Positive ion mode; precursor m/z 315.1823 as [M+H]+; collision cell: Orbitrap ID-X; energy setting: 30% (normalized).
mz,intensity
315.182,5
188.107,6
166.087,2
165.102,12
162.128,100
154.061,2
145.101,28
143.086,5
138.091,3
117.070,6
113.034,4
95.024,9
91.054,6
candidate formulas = C11H28Cl2N6 (-0.7 ppm), C17H22N4O2 (+2.4 ppm), C17H30OS2 (+3.9 ppm); 14 CHNOPSFCl formulas within 5 ppm
formula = C17H22N4O2
fragments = 162.128 C11H16N+, 145.101 C11H13+, 95.024 C4H3N2O+
diagnostic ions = 91.054 = benzyl/tropylium
smiles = COc1nn(C)cc1NC(=O)N1CCC(Cc2ccccc2)C1
